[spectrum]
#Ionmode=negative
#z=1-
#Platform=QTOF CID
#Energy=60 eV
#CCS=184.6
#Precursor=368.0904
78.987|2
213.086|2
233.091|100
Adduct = [M-H]-
Neutral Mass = 369.0970
Formula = C13H18F3N3O4S
Smiles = CS(=O)(=O)Cc1noc(NC(=O)CC2CCC(C(F)(F)F)CC2)n1
